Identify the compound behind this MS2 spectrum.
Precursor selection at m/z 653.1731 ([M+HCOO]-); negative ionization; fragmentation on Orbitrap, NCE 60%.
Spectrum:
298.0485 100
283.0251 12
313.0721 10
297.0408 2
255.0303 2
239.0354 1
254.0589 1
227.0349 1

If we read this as [M+HCOO]-, the neutral should be 653.1731 - 44.9982 = 608.1749 Da.
Mass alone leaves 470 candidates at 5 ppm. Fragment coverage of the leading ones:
C29H36O10S2 -0.2 ppm, 100%
C38H25FN2O5 +0.2 ppm, 100%
C31H30F5O5P -0.3 ppm, 100%
C28H32O15 +1.3 ppm, 100%
Tied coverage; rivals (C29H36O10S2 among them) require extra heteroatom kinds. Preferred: C28H32O15, +1.3 ppm, RDBE 13.
Can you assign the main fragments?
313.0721 C17H13O6-, loss of C12H20O11
298.0485 C16H10O6-, loss of C13H23O11
Natural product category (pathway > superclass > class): Shikimates and Phenylpropanoids; Isoflavonoids
The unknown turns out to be Kakkalide; its formula is C28H32O15 and its SMILES is COc1ccc(-c2coc3cc(OC4OC(COC5OCC(O)C(O)C5O)C(O)C(O)C4O)c(OC)c(O)c3c2=O)cc1.
